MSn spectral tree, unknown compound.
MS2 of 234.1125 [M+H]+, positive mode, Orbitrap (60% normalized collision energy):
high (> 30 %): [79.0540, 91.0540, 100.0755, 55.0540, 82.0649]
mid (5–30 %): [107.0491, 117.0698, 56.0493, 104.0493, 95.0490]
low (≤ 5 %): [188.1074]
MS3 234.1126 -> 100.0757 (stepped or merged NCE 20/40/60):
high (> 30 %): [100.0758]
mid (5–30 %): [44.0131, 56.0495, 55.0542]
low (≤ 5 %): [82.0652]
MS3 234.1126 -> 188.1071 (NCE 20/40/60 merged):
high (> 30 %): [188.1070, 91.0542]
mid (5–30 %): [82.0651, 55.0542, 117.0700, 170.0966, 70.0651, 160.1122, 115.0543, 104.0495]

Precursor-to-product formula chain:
C13H16NO3+ -(C8H6O2)-> C5H10NO+
C13H16NO3+ -(CH2O2)-> C12H14NO+
1. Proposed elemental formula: C13H15NO3
2. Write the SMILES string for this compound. C1CCCC(=O)N1C(C(=O)O)c1ccccc1
